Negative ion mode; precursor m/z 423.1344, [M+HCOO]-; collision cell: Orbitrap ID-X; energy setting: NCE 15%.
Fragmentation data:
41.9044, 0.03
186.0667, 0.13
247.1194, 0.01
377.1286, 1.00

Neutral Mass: 378.1362
Candidate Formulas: C17H22N4O4S (+0.1 ppm), C11H21F3N4O7 (-0.1 ppm), C17H28ClFN2S2 (-1.2 ppm), C18H15FN8O (+2.4 ppm), C15H29Cl2FO5 (-3.7 ppm); 66 CHNOPSFCl formulas within 5 ppm
Formula: C17H22N4O4S
Rdbe: 9
Smiles: CC(NC(=O)N1CCOC2(CCS(=O)(=O)C2)C1)c1nc2ccccc2[nH]1
